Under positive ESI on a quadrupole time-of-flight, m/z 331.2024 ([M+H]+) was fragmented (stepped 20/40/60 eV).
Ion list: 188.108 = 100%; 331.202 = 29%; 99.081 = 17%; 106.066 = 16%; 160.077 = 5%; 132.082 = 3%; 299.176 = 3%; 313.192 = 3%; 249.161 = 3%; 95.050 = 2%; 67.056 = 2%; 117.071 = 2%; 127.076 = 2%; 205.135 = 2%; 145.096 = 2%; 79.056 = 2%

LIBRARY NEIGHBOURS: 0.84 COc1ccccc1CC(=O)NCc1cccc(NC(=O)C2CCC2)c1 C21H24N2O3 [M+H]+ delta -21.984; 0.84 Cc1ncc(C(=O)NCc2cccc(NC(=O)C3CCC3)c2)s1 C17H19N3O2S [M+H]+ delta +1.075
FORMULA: C19H26N2O3
RDBE: 8
GROUPS: amide, methoxy, benzene ring
SMILES: C1CC(COC)(C(=O)NCc2cccc(NC(=O)C3CCC3)c2)C1
NAME: N-[(3-cyclobutaneamidophenyl)methyl]-1-(methoxymethyl)cyclobutane-1-carboxamide
